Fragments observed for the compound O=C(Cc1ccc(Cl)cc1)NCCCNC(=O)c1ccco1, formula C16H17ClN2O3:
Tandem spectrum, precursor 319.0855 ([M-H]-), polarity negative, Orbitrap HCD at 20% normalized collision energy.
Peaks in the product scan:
Tall [> 30 %]	125.016; 193.061; 41.998; 167.082; 319.085; 150.995
Medium [5–30 %]	251.057
